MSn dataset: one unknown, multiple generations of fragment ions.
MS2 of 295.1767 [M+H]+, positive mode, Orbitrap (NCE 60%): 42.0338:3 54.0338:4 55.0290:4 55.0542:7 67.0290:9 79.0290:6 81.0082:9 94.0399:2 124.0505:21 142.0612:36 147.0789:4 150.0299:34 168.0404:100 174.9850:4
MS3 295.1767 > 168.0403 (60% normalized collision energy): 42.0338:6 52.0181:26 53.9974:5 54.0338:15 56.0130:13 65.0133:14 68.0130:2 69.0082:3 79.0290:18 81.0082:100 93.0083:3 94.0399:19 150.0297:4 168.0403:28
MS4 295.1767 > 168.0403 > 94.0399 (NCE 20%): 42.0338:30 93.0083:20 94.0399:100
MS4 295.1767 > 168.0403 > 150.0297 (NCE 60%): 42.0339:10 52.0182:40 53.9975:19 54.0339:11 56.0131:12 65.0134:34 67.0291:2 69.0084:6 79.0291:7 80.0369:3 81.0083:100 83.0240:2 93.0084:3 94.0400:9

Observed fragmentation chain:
C14H23N4O3+ -(C8H17N)-> C6H6N3O3+ -(C2H2O3)-> C4H4N3+
C14H23N4O3+ -(C8H17N)-> C6H6N3O3+ -(H2O)-> C6H4N3O2+
- Which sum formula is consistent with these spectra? C14H22N4O3
- Propose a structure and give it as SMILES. C1(CNC(=O)Nc2cc(C(=O)OC)nn2C)(C(C)C)CC1
